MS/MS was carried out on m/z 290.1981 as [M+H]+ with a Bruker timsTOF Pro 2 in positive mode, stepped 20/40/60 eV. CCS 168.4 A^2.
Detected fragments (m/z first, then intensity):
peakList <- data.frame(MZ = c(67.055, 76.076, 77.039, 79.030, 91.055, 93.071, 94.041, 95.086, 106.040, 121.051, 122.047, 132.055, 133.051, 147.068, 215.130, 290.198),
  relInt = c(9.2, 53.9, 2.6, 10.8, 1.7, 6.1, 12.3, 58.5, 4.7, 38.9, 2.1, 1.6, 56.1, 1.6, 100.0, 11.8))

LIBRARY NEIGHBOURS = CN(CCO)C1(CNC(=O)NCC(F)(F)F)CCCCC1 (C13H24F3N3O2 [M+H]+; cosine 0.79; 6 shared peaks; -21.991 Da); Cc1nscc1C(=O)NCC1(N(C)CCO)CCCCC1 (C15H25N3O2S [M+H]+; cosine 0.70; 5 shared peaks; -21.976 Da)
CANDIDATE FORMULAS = C15H23N5O (+1.9 ppm), C15H31NS2 (+3.6 ppm), C14H28ClN3O (-4.4 ppm), C10H23F4N5 (+6.4 ppm); 8 CHNOPSFCl formulas within 10 ppm
FORMULA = C15H23N5O
FRAGMENTS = 215.130 C12H15N4+; 133.051 C6H5N4+; 95.086 C7H11+
RDBE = 7
SMILES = CN(CCO)C1(CNc2nccnc2C#N)CCCCC1
